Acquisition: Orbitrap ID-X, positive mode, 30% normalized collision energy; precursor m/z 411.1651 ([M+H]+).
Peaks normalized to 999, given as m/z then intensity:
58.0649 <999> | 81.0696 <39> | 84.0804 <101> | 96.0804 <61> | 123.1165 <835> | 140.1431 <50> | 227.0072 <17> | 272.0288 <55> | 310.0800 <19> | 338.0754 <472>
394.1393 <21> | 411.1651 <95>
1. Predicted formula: C20H31BrN2O2
2. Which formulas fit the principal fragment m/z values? 338.0754 C16H21BrNO2+, 272.0288 C11H15BrNO2+, 140.1431 C9H18N+, 123.1165 C9H15+, 96.0804 C6H10N+, 84.0804 C5H10N+, 81.0696 C6H9+, 58.0649 C3H8N+
3. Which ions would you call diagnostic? 84.0804 = tetrahydropyridinium (piperidine type)
4. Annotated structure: CC(C)c1ccc(OCC(=O)NC2CC(C)(C)NC(C)(C)C2)c(Br)c1
